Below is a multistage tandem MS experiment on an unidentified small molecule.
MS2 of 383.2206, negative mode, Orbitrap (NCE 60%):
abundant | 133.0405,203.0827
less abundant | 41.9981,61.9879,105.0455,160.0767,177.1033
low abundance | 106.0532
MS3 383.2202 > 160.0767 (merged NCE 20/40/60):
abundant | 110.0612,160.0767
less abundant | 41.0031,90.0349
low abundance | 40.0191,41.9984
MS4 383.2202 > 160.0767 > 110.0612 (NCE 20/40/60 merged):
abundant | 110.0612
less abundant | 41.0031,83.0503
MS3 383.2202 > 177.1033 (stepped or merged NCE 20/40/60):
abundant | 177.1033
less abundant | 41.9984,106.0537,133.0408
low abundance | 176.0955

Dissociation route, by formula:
C20H27N6O2- -(C10H17N5O)-> C10H10NO- -(C4H2)-> C6H8NO-
C20H27N6O2- -(C10H14N4O)-> C10H13N2O-
- How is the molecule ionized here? [M-H]-
- So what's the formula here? C20H28N6O2
- SMILES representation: C1CN(Cc2nccn2C)CCN1C(=O)Nc1ccc(NC(=O)C(C)C)cc1
